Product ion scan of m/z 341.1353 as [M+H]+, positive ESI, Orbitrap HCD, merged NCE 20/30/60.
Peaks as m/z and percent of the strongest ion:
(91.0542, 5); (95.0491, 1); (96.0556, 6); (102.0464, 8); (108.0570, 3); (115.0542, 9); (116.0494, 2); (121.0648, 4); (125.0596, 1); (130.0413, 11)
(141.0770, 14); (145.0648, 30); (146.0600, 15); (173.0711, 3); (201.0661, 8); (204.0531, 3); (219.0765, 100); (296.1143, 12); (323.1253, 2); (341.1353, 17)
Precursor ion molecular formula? C16H17N6O3+
What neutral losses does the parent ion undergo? CH3NO (formamide (or NH3 + CO)) to 296.1143
Which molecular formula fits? C16H16N6O3
Count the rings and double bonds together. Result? 12
Putative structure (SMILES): COc1cccc(-c2cc(C(=O)Nc3cnn(CC(N)=O)c3)[nH]n2)c1
